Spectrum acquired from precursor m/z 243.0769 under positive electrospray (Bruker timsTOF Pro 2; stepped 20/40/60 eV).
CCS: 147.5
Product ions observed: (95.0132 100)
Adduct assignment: [M+H]+. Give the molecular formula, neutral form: C13H10N2O3. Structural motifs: methoxy, benzene ring, furan. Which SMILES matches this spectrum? COc1ccccc1-c1noc(-c2ccoc2)n1.
